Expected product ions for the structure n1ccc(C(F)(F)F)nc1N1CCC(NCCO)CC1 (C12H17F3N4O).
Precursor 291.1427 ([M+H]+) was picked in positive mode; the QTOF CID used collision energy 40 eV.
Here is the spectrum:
[129.026]=2
[144.037]=3
[147.017]=9
[156.038]=7
[164.044]=6
[174.028]=8
[176.044]=100
[182.053]=4
[188.044]=4
[202.059]=74
[215.067]=2
[228.075]=3
[230.091]=41
